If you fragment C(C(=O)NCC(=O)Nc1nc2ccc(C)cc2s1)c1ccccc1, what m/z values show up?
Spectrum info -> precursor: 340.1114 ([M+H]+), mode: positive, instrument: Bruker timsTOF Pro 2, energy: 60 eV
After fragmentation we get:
91.054: 498 <C7H7+>;
106.066: 91 <C7H8N+>;
123.027: 213;
132.068: 66;
138.038: 190;
150.025: 287 <C7H6N2S+>;
165.049: 999 <C8H9N2S+>;
167.045: 62
Ion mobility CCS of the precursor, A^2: 184.4
